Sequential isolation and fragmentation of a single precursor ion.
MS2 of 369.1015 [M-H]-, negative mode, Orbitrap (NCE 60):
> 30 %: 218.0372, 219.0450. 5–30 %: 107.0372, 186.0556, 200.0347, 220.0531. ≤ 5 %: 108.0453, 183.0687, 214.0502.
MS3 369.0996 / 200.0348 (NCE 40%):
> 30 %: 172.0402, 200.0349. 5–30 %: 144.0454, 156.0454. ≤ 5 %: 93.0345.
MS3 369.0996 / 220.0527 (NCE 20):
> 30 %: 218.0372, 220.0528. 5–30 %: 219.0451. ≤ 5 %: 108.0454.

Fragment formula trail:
C20H18ClN2O3-, minus C8H7NO2 gives C12H11ClNO-
Molecular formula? C20H19ClN2O3
Q: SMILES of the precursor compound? COc1ccc(NC(=O)c2ccc(NC3=C(C)C(=O)CC3)c(Cl)c2)cc1
